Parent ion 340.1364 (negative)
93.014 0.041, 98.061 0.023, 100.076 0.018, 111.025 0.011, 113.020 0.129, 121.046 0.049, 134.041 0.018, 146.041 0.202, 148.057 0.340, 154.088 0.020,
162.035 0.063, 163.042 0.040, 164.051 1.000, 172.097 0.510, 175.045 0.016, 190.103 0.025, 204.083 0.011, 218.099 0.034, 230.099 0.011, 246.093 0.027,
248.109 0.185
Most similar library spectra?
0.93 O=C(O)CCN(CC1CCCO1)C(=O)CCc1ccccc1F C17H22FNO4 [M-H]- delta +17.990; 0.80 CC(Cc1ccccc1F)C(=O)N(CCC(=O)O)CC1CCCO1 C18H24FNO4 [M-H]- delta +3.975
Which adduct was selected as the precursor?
[M-H]-
Calc. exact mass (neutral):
341.1439
Provide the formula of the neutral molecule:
C17H21F2NO4
Elemental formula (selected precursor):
C17H20F2NO4-
Fragmentation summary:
248.109 C14H15FNO2-, 172.097 C8H14NO3-, 164.051 C9H7FNO-
Loss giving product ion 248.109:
C3H5FO2
Inferred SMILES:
O=C(O)CCN(CC1CCCO1)C(=O)CCc1cc(F)ccc1F
Which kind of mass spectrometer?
Bruker timsTOF Pro 2
CE:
40 eV
Collision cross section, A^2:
190.0
